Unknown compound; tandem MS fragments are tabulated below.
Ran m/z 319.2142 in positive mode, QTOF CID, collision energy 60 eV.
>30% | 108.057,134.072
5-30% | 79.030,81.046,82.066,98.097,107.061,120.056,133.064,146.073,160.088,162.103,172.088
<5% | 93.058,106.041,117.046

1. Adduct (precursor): [M+H]+
2. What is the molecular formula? C17H26N4O2
3. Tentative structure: c1cnc(N2CCC(C(=O)N3CCCC(COC)C3)CC2)cn1
